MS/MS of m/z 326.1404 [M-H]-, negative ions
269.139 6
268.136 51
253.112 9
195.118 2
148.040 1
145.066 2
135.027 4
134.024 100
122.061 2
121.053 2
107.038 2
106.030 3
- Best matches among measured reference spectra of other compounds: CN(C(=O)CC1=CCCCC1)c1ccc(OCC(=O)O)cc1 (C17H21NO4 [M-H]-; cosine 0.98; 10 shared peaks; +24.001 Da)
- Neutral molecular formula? C19H21NO4
- Predicted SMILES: C(=O)(O)COc1ccc(N(C)C(=O)Cc2cc(C)cc(C)c2)cc1
- Instrument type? Bruker timsTOF Pro 2
- Which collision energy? 40 eV
- CCS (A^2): 180.7
